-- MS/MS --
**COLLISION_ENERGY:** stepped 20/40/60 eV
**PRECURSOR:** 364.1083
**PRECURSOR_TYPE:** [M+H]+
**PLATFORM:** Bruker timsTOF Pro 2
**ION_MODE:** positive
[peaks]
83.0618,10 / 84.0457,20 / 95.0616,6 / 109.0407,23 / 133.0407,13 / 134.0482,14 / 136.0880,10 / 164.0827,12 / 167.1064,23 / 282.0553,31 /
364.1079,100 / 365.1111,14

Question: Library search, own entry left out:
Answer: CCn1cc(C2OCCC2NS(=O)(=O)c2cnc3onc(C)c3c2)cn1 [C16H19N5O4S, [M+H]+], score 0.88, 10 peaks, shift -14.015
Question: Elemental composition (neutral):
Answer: C15H17N5O4S
Question: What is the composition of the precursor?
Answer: C15H18N5O4S+
Question: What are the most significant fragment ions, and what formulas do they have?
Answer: 282.0553 C11H12N3O4S+, 109.0407 C5H5N2O+, 84.0457 C4H6NO+
Question: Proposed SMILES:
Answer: Cc1noc2ncc(S(=O)(=O)NC3CCOC3c3cnn(C)c3)cc12
